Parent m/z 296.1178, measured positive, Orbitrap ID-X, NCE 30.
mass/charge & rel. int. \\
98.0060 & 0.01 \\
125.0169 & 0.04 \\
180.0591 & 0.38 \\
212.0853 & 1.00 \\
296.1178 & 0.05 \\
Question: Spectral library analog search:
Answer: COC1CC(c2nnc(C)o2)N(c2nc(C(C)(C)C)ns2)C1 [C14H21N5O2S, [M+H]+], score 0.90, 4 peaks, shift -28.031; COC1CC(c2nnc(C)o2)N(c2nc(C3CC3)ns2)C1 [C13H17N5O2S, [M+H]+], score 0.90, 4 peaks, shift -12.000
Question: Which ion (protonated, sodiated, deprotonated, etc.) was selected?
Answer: [M+H]+
Question: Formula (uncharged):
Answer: C12H17N5O2S
Question: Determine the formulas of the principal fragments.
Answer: 212.0853 C9H14N3OS+; 180.0591 C8H10N3S+; 125.0169 C5H5N2S+
Question: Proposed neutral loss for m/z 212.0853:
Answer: C3H4N2O
Question: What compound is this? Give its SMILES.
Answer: CCc1nsc(N2CC(OC)CC2c2nnc(C)o2)n1
Question: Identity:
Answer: 2-[(2R,4S)-1-(3-ethyl-1,2,4-thiadiazol-5-yl)-4-methoxypyrrolidin-2-yl]-5-methyl-1,3,4-oxadiazole
